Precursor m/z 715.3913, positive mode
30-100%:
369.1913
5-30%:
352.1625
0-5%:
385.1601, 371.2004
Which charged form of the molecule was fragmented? [2M+Na]+
Neutral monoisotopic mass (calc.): 346.2005
Anyone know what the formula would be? C18H26N4O3
Annotate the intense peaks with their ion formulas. 352.1625 C18H23N3NaO3+
Which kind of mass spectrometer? Bruker timsTOF Pro 2
Collision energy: stepped 20/40/60 eV
CCS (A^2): 262.1
